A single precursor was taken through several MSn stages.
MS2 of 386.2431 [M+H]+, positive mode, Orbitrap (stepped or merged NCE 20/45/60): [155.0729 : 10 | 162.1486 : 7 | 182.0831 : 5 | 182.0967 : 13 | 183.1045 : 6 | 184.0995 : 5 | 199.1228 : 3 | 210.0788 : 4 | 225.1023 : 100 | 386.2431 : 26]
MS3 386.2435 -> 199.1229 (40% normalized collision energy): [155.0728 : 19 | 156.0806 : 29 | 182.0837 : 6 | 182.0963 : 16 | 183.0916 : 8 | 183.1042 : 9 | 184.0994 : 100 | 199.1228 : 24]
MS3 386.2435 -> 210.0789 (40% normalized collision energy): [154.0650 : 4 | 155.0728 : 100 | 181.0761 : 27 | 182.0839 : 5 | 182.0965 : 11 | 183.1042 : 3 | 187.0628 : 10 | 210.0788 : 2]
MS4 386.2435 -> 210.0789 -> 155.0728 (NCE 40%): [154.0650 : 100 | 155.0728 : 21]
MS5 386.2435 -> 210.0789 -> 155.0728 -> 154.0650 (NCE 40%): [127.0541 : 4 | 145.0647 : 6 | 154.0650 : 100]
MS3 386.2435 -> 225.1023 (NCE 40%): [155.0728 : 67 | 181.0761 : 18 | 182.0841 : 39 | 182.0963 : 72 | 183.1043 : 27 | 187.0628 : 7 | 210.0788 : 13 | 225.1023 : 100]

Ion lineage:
C22H32N3O3+ -(C9H17NO3)-> C13H15N2+
C22H32N3O3+ -(C9H22NO2)-> C13H10N2O+ -(C2HNO)-> C11H9N+ -(H)-> C11H8N+
C22H32N3O3+ -(C8H19NO2)-> C14H13N2O+
Molecular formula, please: C22H31N3O3
Best-matching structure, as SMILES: CC(NC(=O)NC(CO)CC(O)C(C)(C)C)c1ccc(-c2ccncc2)cc1
